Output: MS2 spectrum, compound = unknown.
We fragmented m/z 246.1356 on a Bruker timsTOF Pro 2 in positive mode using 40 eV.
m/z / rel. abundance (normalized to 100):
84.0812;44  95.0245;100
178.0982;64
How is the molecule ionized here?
[M+H]+
Determine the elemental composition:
C12H15N5O
Compound:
1-{[1-(1H-pyrazole-3-carbonyl)pyrrolidin-2-yl]methyl}-1H-pyrazole
Output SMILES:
O=C(c1cc[nH]n1)N1CCCC1Cn1cccn1
